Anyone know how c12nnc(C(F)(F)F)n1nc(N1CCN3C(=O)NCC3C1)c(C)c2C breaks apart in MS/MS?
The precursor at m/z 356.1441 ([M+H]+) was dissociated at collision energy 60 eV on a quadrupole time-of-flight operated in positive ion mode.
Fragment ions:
{"productMz": [111.0561, 83.0610, 169.0587, 85.0403, 197.0644, 69.0459, 90.0156, 97.0773, 170.0544, 224.0755, 244.0812, 107.0613, 119.0606, 108.0817, 190.0605, 219.1243, 105.0456, 122.0413, 133.0773, 195.0499], "int": [100, 42, 32, 27, 14, 12, 12, 10, 9, 8, 8, 7, 7, 7, 6, 5, 5, 5, 4, 4], "label": ["C5H7N2O+", "C4H7N2+", "", "C3H5N2O+", "", "C3H5N2+", "", "C5H9N2+", "", "", "C9H9F3N5+", "", "", "", "", "", "", "", "", ""]}
